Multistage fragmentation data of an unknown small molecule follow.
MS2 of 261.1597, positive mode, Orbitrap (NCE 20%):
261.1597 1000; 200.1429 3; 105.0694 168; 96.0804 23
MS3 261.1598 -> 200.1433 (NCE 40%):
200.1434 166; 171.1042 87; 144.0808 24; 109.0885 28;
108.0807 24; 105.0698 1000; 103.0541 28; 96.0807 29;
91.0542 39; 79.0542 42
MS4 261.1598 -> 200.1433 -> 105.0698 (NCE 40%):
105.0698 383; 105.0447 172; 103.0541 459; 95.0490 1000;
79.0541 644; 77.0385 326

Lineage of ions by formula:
C15H21N2O2+ -(CH3NO2)-> C14H18N+ -(C6H9N)-> C8H9+
1. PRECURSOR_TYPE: [M+H]+
2. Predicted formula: C15H20N2O2
3. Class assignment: Organoheterocyclic compounds > Azaspirodecane derivatives
4. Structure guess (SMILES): O1C(=O)NCC12CCN(CCc1ccccc1)CC2
5. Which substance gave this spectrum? fenspiride
